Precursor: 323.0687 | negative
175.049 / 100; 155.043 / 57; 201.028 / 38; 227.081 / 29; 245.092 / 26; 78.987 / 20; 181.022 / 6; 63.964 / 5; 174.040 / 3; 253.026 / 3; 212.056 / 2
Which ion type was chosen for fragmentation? [M-H]-. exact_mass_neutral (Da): 324.0755. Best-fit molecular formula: C12H15F3N2O3S. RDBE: 5. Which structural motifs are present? amide; aniline nitrogen; sulfonamide; benzene ring; trifluoromethyl. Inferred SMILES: FC(F)(F)c1ccc(NS(C)(=O)=O)c(NC(=O)C(C)C)c1. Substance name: N-[2-methanesulfonamido-5-(trifluoromethyl)phenyl]-2-methylpropanamide. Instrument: Bruker timsTOF Pro 2. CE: 40 eV. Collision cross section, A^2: 170.3.
